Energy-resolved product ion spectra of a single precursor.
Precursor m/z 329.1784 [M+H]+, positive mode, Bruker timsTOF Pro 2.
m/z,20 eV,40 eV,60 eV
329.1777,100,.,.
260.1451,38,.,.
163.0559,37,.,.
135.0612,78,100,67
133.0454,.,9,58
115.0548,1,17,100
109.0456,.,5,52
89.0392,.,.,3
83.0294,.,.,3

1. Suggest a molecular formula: C18H21FN4O
2. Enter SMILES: O=C(N1CCCC(Cn2cncn2)C1)C1(c2ccc(F)cc2)CC1
